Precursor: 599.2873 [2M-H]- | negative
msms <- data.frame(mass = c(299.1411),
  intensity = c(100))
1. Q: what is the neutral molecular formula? C17H20N2O3
2. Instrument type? Bruker timsTOF Pro 2
3. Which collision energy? 20 eV
4. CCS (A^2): 240.1
